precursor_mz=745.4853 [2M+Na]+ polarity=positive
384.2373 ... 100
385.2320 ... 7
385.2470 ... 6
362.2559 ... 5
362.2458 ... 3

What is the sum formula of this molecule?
C19H31N5O2
MS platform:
Bruker timsTOF Pro 2
Energy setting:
20 eV
Collision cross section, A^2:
275.7
